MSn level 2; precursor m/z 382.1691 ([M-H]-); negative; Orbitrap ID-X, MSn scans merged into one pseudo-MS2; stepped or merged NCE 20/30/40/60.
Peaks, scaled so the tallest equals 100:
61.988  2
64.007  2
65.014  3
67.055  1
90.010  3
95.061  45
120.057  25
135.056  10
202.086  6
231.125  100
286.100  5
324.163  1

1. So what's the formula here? C20H22FN5O2
2. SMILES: n1(-c2nc(CCC)cc(=O)n2CC(=O)Nc2cccc(F)c2)nc(C)cc1C
